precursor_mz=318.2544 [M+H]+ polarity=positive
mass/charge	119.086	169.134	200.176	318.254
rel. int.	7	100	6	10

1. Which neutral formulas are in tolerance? C19H31N3O (+1.3 ppm), C16H32FN3O2 (-2.3 ppm), C16H35N3OS (-9.3 ppm); 6 CHNOPSFCl formulas within 10 ppm
2. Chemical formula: C19H31N3O
3. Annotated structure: N(C)(CC1CCN(CC(=O)NC)CC1)C(C)c1cccc(C)c1
4. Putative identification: N-methyl-2-[4-({methyl[1-(3-methylphenyl)ethyl]amino}methyl)piperidin-1-yl]acetamide
5. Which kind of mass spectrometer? Bruker timsTOF Pro 2
6. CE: 20 eV
7. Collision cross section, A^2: 173.7
